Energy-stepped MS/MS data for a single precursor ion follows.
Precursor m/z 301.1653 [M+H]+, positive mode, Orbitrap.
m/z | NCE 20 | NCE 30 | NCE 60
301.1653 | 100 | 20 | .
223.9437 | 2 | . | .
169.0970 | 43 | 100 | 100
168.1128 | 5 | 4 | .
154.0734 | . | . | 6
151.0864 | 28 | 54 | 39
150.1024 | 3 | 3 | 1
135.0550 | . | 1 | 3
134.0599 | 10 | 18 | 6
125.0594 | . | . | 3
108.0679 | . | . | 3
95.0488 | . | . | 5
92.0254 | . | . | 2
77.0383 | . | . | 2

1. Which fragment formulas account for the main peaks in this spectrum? 151.0864 C8H11N2O+; 134.0599 C8H8NO+
2. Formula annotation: C16H20N4O2
3. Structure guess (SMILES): COc1ccc(C=NNC(=O)c2cc(C(C)(C)C)[nH]n2)cc1
